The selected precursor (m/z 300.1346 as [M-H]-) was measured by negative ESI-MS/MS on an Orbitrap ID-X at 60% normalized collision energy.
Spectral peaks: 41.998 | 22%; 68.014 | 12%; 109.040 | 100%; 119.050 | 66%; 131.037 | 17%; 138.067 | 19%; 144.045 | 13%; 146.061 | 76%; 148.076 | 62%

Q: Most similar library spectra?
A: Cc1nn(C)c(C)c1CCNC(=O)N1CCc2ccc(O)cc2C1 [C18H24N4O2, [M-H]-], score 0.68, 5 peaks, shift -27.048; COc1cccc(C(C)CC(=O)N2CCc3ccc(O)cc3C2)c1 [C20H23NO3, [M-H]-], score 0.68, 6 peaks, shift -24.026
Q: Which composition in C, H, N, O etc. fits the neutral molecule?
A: C16H19N3O3
Q: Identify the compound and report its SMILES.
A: CCc1onc(C)c1NC(=O)N1CCc2ccc(O)cc2C1
